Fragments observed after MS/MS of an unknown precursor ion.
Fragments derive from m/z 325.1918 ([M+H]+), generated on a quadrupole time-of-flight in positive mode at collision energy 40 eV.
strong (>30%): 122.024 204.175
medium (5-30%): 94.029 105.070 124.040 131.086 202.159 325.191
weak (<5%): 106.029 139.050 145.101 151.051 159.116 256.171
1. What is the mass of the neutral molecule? 324.1838
2. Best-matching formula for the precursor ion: C20H25N2O2+
3. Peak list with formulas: 204.175 C14H22N+; 202.159 C14H20N+; 124.040 C6H6NO2+; 122.024 C6H4NO2+; 105.070 C8H9+
4. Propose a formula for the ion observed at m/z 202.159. C14H20N+
5. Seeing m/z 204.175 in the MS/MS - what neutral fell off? C6H3NO2
6. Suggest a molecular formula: C20H24N2O2
7. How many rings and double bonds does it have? 10
8. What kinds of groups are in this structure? amide; benzene ring; pyridine; piperidine
9. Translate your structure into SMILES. Cc1ccc(CCC2CCN(C(=O)c3ccc(O)nc3)CC2)cc1
